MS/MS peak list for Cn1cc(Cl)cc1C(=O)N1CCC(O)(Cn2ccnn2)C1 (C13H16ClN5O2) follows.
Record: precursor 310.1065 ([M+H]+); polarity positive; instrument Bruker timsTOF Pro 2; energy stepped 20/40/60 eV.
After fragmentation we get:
78.035 = 5, 87.000 = 7, 114.011 = 11, 142.006 = 100, 195.089 = 20, 310.107 = 6
CCS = 166.8
